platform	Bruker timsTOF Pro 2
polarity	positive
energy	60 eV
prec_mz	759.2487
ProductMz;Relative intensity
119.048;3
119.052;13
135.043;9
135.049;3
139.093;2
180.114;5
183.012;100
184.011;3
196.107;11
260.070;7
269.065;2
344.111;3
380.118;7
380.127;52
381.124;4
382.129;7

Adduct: [2M+H]+
Formula: C17H21N3O5S
Fragments: 380.127 C17H22N3O5S+; 196.107 C9H14N3O2+; 180.114 C9H14N3O+
Smiles: CC(C)c1nnc(C2CN(S(=O)(=O)c3ccc4c(c3)CCO4)CCO2)o1
